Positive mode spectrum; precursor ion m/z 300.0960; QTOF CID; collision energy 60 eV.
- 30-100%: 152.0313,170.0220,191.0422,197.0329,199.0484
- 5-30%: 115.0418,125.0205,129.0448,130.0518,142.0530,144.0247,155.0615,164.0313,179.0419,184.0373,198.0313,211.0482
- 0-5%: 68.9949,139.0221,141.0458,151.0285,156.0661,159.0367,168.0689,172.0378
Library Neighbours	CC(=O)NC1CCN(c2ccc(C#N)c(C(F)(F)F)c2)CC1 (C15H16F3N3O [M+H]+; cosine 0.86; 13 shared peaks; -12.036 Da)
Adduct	[M+H]+
Neutral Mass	299.0882
Candidate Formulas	C13H12F3N3O2 (+1.9 ppm), C9H19FN3O3PS (+6.2 ppm), C8H15F2N5O3S (+7.9 ppm); 38 CHNOPSFCl formulas within 10 ppm
Formula	C13H12F3N3O2
Smiles	N#Cc1ccc(N2CCOC(C(N)=O)C2)cc1C(F)(F)F
